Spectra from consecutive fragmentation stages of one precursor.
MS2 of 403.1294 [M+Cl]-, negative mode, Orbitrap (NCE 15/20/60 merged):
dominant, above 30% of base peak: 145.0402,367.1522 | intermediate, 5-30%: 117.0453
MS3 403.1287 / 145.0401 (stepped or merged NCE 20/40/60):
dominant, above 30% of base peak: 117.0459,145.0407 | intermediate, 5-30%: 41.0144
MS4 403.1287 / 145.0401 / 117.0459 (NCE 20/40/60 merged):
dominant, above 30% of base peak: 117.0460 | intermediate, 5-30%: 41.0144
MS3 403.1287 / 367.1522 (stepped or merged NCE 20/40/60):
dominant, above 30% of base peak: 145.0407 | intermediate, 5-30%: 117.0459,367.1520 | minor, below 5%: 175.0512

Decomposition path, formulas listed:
C18H20ClN6O3-, minus C10H15ClN4O2 gives C8H5N2O-, minus CO gives C7H5N2-
C18H20ClN6O3-, minus ClH gives C18H19N6O3-
- Formula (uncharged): C18H20N6O3
- Please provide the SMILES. O=C(C(O)C(O)c1nc2ccccc2[nH]1)N1CCN(c2ncccn2)CC1
